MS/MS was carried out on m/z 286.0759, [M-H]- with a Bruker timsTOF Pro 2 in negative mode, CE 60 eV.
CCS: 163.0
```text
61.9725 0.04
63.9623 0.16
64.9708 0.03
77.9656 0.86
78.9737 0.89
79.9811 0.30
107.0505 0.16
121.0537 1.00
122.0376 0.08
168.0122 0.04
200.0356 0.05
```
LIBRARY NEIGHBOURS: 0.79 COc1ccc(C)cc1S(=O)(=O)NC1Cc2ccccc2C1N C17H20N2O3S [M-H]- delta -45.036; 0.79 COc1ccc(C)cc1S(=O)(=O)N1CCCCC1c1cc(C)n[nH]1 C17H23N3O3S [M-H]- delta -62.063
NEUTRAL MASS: 287.0827
FORMULA: C12H17NO5S
FRAGMENTS: 168.0122 C7H6NO2S-, 107.0505 C7H7O-, 79.9811 H2NO2S-, 78.9737 HNO2S-, 77.9656 NO2S-, 63.9623 O2S-, 61.9725 NOS-
SMILES: COc1ccc(C)cc1S(=O)(=O)NCCCC(=O)O
